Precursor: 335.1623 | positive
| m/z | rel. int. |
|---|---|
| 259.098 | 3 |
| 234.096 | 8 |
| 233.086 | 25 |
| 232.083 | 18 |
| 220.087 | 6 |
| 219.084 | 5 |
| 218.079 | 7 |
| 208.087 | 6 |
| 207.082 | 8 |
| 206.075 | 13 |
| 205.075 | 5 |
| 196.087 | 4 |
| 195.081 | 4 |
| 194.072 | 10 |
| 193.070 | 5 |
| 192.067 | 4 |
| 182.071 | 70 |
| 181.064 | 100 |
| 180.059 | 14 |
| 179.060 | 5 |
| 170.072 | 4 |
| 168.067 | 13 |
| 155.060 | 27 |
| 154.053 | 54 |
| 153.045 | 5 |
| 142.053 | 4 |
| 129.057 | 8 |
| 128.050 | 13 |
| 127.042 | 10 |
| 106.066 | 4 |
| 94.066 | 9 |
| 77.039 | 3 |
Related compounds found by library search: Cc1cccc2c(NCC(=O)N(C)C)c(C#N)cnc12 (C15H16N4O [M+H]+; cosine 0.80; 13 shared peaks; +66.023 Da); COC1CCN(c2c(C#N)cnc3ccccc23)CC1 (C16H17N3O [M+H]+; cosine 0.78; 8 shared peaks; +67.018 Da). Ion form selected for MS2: [M+H]+. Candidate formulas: C15H19FN6O2 (-1.0 ppm), C18H18N6O (+2.4 ppm), C15H22N6OS (-7.7 ppm), C13H26F3O4P (+8.8 ppm); 49 CHNOPSFCl formulas within 10 ppm. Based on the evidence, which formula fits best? C18H18N6O. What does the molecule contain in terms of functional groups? methoxy, nitrile, benzene ring, pyridine, pyrrolidine. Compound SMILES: COC1CN(c2c(C#N)cnc3ccccc23)CC1c1cn(C)nn1. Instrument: Bruker timsTOF Pro 2. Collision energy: 60 eV. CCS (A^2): 181.2.
